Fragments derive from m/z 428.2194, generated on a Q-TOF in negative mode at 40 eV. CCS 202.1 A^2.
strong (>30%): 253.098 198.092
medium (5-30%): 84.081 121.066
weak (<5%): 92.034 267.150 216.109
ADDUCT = [M+HCOO]-
FORMULA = C22H29N3O3
PRECURSOR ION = C23H30N3O5-
SMILES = n1ccc(CNC(=O)N2CCC(C)OC(C)C2)cc1Oc1cccc(C)c1C
